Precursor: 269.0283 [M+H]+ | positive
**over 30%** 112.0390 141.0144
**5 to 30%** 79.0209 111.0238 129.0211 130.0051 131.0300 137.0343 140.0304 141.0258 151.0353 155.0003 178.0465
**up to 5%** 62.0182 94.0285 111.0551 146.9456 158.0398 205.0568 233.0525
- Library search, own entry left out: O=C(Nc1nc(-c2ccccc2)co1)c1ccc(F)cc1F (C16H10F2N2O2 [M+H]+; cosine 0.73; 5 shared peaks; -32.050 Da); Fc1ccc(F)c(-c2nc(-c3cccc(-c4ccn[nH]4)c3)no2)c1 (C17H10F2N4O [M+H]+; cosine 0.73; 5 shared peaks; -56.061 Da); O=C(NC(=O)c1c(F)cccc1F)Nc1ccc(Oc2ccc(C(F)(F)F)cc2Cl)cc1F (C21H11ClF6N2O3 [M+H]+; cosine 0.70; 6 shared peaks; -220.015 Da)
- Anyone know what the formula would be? C12H7ClF2N2O
- Assigned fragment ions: 233.0525 C12H7F2N2O+, 155.0003 C6H4ClN2O+, 141.0144 C7H3F2O+, 140.0304 C7H4F2N+, 129.0211 C5H6ClN2+
- Tentative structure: Fc1ccc(C(=O)Nc2ccc(Cl)nc2)cc1F
- Instrument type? Orbitrap ID-X
- Collision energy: 60% (normalized)
